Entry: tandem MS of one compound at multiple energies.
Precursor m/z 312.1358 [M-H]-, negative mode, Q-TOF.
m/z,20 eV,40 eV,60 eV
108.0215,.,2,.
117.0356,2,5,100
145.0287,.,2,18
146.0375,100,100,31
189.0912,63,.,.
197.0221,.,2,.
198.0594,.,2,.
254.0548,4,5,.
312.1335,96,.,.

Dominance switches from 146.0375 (C7H4N3O-) to 117.0356 (C8H5O-) across the collision energy range.
Major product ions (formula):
189.0912 C12H13O2-, 146.0375 C7H4N3O-, 145.0287 C9H5O2-, 117.0356 C8H5O-
What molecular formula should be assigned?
C17H19N3O3
What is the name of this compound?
N-(1-methyl-1H-pyrazol-4-yl)-7-propoxy-2H-chromene-3-carboxamide
2D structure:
CCCOc1ccc2c(c1)OCC(C(=O)Nc1cnn(C)c1)=C2
